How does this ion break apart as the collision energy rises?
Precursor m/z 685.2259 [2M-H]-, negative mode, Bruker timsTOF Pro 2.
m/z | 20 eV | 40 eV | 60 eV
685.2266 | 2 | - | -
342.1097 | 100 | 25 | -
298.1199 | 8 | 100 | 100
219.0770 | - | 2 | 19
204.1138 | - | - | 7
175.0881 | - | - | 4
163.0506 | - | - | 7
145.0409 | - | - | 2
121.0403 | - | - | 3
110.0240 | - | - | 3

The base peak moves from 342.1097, C17H16N3O5-, at the lowest energy to 298.1199, C16H16N3O3-, at the highest.
Formula	C17H17N3O5
Smiles	O=C(O)c1cccc(C(=O)NC2CCN(C(=O)c3ccoc3)CC2)n1
